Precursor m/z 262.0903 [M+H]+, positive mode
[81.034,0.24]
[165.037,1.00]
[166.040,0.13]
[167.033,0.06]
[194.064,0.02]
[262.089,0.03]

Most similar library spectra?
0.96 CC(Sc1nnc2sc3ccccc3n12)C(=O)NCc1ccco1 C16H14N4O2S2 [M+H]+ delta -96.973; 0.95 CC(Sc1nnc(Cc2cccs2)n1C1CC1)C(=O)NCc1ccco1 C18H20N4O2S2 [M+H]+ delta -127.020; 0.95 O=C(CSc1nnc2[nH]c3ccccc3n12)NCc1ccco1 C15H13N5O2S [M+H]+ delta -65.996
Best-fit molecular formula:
C14H15NO2S
Resolved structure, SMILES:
O=C(NCc1ccco1)c1cc2c(s1)CCCC2
Structure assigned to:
N-[(furan-2-yl)methyl]-4,5,6,7-tetrahydro-1-benzothiophene-2-carboxamide
MS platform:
Bruker timsTOF Pro 2
Energy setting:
20 eV
CCS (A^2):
158.8
